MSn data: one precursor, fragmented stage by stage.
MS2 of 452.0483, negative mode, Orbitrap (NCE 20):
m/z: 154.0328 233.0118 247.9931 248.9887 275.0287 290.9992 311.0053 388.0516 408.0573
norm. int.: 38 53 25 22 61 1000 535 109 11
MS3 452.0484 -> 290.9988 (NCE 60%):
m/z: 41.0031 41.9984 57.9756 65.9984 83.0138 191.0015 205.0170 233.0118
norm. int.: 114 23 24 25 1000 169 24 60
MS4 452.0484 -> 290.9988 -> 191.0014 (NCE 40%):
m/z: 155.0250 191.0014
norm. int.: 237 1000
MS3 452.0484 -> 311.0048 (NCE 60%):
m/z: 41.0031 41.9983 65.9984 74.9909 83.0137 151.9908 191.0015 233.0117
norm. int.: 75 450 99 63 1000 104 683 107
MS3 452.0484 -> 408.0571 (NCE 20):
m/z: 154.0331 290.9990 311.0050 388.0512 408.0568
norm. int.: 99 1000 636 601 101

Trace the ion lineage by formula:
C19H16ClFN3O5S- -(C6H11NO2S)-> C13H5ClFN2O3-
C19H16ClFN3O5S- -(CO2)-> C18H16ClFN3O3S-
Determine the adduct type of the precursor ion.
[M-H]-
Formula:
C19H17ClFN3O5S
Compound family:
Carboxylic acids and derivatives / Amino acids, peptides, and analogues
SMILES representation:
Cc1onc(-c2c(F)cccc2Cl)c1C(=O)NC1C(=O)N2C1SC(C)(C)C2C(=O)O
Assigned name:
Flucloxacillin
